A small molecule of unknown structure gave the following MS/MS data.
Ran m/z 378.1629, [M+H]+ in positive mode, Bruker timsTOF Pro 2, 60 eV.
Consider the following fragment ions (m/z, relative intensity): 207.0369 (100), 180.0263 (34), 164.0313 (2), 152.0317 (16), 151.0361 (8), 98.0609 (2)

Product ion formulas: 207.0369 C10H5F2N2O+. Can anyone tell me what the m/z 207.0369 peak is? C10H5F2N2O+. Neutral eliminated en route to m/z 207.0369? C9H17NO2. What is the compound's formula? C19H21F2N3O3. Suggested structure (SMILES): CC(C)(C)n1cc(C(=O)N2CCC(C(=O)O)C2)c(-c2ccc(F)cc2F)n1.
